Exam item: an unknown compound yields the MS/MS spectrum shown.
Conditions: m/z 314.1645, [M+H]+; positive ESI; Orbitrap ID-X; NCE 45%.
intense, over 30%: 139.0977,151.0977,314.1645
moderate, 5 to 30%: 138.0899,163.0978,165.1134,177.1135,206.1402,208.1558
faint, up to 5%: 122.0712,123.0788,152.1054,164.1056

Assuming [M+H]+, subtracting the adduct gives 314.1645 - 1.0073 = 313.1572 Da for the neutral.
Formula: C13H23N5O2S, -0.1 ppm, RDBE 5 (one of 14 candidates at 5 ppm).
Candidate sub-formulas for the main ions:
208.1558 C10H18N5+, loss of C3H6O2S
206.1402 C10H16N5+, loss of C3H8O2S
177.1135 C9H13N4+, loss of C4H11NO2S
163.0978 C8H11N4+, loss of C5H13NO2S
151.0977 C7H11N4+, loss of C6H13NO2S
139.0977 C6H11N4+, loss of C7H13NO2S
138.0899 C6H10N4+, loss of C7H14NO2S
Taken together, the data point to c1(N2CCN(S(=O)(=O)CCC)CC2)cc(N(C)C)cnn1 (C13H23N5O2S).
